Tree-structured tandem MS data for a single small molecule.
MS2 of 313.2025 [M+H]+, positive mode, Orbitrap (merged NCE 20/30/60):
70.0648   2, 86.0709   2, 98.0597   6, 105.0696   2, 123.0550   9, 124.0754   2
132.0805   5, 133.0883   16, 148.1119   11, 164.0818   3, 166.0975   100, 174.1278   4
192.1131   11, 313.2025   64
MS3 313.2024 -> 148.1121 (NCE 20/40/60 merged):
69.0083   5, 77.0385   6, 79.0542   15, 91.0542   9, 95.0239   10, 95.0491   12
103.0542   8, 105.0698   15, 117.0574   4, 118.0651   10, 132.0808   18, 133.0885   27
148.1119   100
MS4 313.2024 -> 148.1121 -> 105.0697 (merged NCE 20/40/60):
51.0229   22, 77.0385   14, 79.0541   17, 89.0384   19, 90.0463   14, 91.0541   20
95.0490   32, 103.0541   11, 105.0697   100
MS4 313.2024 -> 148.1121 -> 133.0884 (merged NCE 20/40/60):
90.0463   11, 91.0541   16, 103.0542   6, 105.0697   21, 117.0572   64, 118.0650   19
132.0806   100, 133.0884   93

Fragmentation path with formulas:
C18H25N4O+ -(C8H11N3O)-> C10H14N+ -(C2H5N)-> C8H9+
C18H25N4O+ -(C8H11N3O)-> C10H14N+ -(CH3)-> C9H11N+
{"formula": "C18H24N4O", "smiles": "Cc1ccc(C)c(N2CCN(c3nc(=O)c(C)c(C)[nH]3)CC2)c1"}
